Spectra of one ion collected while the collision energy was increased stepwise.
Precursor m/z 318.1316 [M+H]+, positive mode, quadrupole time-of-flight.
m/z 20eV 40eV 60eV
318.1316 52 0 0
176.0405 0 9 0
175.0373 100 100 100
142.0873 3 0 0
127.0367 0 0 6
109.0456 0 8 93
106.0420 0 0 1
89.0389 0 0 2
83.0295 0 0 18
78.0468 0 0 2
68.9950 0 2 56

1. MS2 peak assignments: 175.0373 C8H6F3O+; 68.9950 CF3+
2. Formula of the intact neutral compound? C15H18F3NO3
3. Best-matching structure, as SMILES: FC(F)(F)Oc1ccc(CN2CCOCC23CCOC3)cc1
